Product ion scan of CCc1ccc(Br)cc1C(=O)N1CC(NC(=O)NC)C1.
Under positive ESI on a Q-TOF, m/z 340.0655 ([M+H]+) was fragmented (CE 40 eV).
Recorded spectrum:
104.063,40 C8H8+
131.082,23
132.058,65
168.965,27 C7H6Br+
192.965,22 C9H6Br+
210.976,100 C9H8BrO+
Collision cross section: 170.1
